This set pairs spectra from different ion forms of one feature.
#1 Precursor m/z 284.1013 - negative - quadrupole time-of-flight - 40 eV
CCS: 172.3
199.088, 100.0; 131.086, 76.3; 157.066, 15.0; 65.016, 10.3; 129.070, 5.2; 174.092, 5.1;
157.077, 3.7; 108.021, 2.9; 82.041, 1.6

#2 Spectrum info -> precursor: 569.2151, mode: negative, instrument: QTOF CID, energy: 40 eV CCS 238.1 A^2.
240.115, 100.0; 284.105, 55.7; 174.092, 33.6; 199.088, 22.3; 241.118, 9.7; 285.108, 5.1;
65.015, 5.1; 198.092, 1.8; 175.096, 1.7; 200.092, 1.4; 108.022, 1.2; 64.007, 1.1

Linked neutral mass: 285.1086 from 284.1013 as [M-H]-; 285.1112 from 569.2151 as [2M-H]-
Question: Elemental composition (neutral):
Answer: C15H15N3O3
Question: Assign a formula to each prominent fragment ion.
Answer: from the [2M-H]- precursor, 284.105 C15H14N3O3-, 240.115 C14H14N3O-, 174.092 C11H12NO-, 65.015 C3HN2-
Question: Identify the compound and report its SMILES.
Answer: [nH]1nc(NC(=O)C2CC2c2cccc(C)c2)cc1C(=O)O
